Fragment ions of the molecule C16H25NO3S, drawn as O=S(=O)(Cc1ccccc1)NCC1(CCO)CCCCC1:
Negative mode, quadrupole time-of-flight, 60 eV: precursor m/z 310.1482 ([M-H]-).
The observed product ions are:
strong (>30%): 63.963 64.971
medium (5-30%): 91.982
